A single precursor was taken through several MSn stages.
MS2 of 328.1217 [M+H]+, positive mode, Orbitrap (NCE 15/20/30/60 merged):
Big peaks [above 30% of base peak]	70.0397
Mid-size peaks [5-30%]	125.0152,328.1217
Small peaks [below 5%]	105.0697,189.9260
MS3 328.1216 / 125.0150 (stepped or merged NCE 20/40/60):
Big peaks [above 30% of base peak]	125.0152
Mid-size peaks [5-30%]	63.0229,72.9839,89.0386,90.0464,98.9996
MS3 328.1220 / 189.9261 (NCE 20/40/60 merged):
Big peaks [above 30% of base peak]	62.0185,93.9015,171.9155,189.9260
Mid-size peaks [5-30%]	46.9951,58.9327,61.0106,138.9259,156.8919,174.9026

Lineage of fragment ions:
C18H19ClN3O+, minus C11H13N3O gives C7H6Cl+
Which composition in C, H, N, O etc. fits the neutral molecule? C18H18ClN3O
Compound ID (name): Brassinazole
Structure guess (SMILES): CC(O)(c1ccccc1)C(Cc1ccc(Cl)cc1)n1cncn1
